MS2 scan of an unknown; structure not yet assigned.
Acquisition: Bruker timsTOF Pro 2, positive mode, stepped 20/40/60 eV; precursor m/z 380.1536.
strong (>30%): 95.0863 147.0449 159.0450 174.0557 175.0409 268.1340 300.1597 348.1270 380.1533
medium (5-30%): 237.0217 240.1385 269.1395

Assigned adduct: [M+H]+. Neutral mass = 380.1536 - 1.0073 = 379.1463 Da.
formula_candidates=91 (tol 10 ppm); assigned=C19H25NO5S; error=+2.6 ppm; rdbe=8
Diagnostic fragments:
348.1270 C18H22NO4S+, loss of methanol (CH4O)
300.1597 C18H22NO3+, loss of CH4O2S
268.1340 C17H18NO2+, loss of C2H8O3S
174.0557 C10H8NO2+, loss of C9H18O3S
159.0450 C10H7O2+, loss of C9H19NO3S
147.0449 C9H7O2+, loss of C10H19NO3S
95.0863 C7H11+, loss of C12H15NO5S
Give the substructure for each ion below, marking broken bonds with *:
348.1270 *C1CCCCCC1NC(=O)c1oc2ccccc2c1CS(C)(=O)=O
300.1597 *Cc1c(C(=O)NC2CCCCCC2OC)oc2ccccc12
268.1340 *Cc1c(C(=O)NC2CCCCCC2*)oc2ccccc12
174.0557 *Cc1c(C(=O)N*)oc2ccccc12
Structure: COC1CCCCCC1NC(=O)c1oc2ccccc2c1CS(C)(=O)=O (C19H25NO5S).
